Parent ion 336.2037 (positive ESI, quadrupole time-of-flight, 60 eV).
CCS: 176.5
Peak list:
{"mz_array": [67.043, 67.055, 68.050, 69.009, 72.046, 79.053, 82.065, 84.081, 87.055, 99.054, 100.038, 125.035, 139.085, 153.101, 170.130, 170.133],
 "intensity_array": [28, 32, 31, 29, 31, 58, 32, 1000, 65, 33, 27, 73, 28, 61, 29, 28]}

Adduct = [M+H]+
Formula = C16H25N5O3
Groups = amide, urea, piperidine
Smiles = CC(C)c1noc(CCC(=O)N2CCCC(N3CCNC3=O)C2)n1
Name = 1-(1-{3-[3-(propan-2-yl)-1,2,4-oxadiazol-5-yl]propanoyl}piperidin-3-yl)imidazolidin-2-one
